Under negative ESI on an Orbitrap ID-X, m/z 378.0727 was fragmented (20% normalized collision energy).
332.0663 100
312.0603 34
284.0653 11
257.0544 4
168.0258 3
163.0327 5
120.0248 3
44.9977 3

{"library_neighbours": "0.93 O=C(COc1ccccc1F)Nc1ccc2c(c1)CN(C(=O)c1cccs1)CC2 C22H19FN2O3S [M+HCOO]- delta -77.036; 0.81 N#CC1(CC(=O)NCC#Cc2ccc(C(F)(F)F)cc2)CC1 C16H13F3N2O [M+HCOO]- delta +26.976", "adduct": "[M+HCOO]-", "neutral_mass": "333.0747", "formula": "C16H13F2N3OS", "fragments": "332.0663 C16H12F2N3OS-, 312.0603 C16H11FN3OS-, 284.0653 C15H11FN3S-", "groups": "amide, benzene ring, thiophene, pyrazole, aryl fluoride", "smiles": "Cn1nc(-c2cccs2)cc1C(=O)NCc1ccc(F)cc1F"}
